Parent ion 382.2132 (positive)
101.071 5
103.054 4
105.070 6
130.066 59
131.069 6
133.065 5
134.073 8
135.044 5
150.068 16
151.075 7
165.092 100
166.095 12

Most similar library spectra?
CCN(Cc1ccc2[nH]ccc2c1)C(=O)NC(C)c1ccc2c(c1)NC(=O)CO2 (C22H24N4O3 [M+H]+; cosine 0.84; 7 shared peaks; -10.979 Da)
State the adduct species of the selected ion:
[M+H]+
Neutral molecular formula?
C22H27N3O3
Note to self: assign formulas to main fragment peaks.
165.092 C10H13O2+, 133.065 C9H9O+, 130.066 C9H8N+, 105.070 C8H9+, 101.071 C4H9N2O+
Which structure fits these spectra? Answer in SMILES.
CCN(Cc1ccc2[nH]ccc2c1)C(=O)NC(C)c1ccc(OC)c(OC)c1
Instrument:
Bruker timsTOF Pro 2
Energy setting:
stepped 20/40/60 eV
CCS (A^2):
193.3
